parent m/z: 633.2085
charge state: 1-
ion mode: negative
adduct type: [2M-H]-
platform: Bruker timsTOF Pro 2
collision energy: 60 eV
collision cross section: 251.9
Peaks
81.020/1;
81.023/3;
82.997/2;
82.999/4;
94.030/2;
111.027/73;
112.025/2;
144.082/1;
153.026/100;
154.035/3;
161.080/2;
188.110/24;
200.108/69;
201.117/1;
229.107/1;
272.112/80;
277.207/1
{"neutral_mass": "317.1086", "formula": "C17H19NO3S", "smiles": "Cc1ccc(C(NC(=O)CCc2cccs2)C(=O)O)cc1C"}
